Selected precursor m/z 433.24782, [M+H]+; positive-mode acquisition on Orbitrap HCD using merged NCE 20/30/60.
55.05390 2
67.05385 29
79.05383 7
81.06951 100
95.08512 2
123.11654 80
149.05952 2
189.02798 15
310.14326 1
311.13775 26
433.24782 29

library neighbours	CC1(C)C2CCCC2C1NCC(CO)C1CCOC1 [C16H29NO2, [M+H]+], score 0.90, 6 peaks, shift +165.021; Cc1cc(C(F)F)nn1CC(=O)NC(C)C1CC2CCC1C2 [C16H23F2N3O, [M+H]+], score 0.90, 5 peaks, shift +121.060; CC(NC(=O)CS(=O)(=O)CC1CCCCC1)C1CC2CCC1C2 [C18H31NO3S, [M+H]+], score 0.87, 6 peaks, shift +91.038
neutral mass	432.2400
candidate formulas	C19H36N4O5S (-0.2 ppm), C24H36ClF3O (-0.3 ppm), C22H32F4N2O2 (+1.3 ppm); 46 CHNOPSFCl formulas within 5 ppm
formula	C22H32F4N2O2
fragments	311.13775 C13H19F4N2O2+; 189.02798 C4H5F4N2O2+; 123.11654 C9H15+; 81.06951 C6H9+; 67.05385 C5H7+
smiles	CC(NC(=O)C(F)(F)C(F)(F)C(=O)NC(C)C1CC2CCC1C2)C1CC2CCC1C2
name	N,N'-bis[1-(bicyclo[2.2.1]hept-2-yl)ethyl]-2,2,3,3-tetrafluorobutanediamide
